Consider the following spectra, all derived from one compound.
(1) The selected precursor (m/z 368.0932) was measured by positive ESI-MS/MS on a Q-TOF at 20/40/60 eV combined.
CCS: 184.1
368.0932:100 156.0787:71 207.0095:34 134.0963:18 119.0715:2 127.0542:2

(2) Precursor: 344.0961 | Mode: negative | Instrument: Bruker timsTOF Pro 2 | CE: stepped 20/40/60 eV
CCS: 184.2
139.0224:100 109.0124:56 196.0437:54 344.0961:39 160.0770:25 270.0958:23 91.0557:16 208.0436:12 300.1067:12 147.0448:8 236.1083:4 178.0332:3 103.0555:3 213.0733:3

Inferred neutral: 345.1040 from 368.0932 as [M+Na]+; 345.1034 from 344.0961 as [M-H]-
- What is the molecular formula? C18H19NO4S
- Give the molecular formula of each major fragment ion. from the [M+Na]+ precursor, 156.0787 C9H11NNa+; 134.0963 C9H12N+
- Translate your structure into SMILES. CN(C(=O)c1cc2c(s1)CCOC2)C(Cc1ccccc1)C(=O)O
